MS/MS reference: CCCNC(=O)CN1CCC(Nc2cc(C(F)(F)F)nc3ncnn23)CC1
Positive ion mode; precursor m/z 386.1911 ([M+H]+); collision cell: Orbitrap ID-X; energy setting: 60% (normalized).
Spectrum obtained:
42.0337   7 <C2H4N+>
44.0493   34 <C2H6N+>
55.0540   8 <C4H7+>
72.0805   42 <C4H10N+>
84.0804   8 <C5H10N+>
96.0804   100 <C6H10N+>
203.0536   18
256.0804   24 <C10H9F3N5+>
